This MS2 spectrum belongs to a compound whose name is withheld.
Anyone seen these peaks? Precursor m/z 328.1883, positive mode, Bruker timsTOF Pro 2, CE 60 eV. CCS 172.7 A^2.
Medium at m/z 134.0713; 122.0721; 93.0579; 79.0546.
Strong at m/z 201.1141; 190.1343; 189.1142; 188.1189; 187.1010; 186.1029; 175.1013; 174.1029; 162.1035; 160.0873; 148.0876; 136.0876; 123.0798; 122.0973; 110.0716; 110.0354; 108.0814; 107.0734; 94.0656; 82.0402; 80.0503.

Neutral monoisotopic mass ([M+H]+): 328.1883 - 1.0073 = 327.1810 Da
Filtering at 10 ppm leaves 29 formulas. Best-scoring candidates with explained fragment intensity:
C16H21N7O +0.8 ppm, 100%
C13H22FN7O2 -2.7 ppm, 94%
C16H26FN3OS +9.1 ppm, 97%
Fragment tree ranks C16H21N7O first (+0.8 ppm, RDBE 10).
Main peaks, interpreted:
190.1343 C11H16N3+, loss of C5H6N4O
160.0873 C9H10N3+, loss of C7H12N4O
148.0876 C8H10N3+, loss of C8H12N4O
136.0876 C7H10N3+, loss of C9H12N4O
122.0973 C8H12N+, loss of C8H10N6O
110.0716 C5H8N3+, loss of C11H14N4O
94.0656 C6H8N+, loss of C10H14N6O
Substructures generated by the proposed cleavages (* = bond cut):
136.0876 *CC(*)c1nc(C2CC2)n[nH]1
110.0716 *c1nc(C2CC2)n[nH]1
These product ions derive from O=C(Cn1cncn1)N1CC(c2nc(C3CC3)n[nH]2)C(C2CC2)C1, molecular formula C16H21N7O.
